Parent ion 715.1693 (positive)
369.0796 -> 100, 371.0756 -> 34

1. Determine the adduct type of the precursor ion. [2M+Na]+
2. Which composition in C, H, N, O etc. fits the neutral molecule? C15H17ClF2N2O3
3. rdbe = 7
4. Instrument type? Bruker timsTOF Pro 2
5. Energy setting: 40 eV
6. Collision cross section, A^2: 247.9
